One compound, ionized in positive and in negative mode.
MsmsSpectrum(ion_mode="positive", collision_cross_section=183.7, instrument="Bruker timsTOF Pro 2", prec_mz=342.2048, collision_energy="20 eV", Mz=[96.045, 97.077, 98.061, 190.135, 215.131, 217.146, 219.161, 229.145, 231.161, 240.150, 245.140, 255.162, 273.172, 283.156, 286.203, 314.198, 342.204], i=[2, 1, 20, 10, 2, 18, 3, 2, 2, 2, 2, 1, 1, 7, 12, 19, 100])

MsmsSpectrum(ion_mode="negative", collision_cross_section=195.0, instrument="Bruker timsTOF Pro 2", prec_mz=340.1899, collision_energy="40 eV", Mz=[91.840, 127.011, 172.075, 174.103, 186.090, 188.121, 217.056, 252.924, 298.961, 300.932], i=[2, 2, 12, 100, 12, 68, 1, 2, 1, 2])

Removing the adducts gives 341.1975 from 342.2048 as [M+H]+; 341.1972 from 340.1899 as [M-H]-.
formula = C17H23N7O
fragments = from the [M-H]- precursor, 188.121 C11H14N3-; 174.103 C10H12N3-
smiles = Cc1c(C(=O)N2CC(c3nc(C4CC4)n[nH]3)C(C3CC3)C2)nnn1C
